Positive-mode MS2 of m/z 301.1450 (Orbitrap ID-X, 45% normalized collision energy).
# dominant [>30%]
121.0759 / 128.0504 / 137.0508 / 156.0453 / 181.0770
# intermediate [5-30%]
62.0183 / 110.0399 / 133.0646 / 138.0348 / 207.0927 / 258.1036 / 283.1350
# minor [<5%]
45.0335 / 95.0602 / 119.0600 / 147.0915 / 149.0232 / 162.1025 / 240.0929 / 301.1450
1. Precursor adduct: [M+H]+
2. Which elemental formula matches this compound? C16H17FN4O
3. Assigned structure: Cc1nc(C(=O)N2CCN(c3ccccn3)CC2)ccc1F
